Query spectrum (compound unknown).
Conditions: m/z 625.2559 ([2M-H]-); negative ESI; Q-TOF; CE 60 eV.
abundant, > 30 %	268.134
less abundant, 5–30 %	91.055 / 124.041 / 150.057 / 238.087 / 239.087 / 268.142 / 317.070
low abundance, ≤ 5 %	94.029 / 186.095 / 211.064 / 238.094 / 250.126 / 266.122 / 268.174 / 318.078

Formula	C18H19NO4
Smiles	Cc1occc1C(=O)N1CCC(C(=O)O)(c2ccccc2)CC1
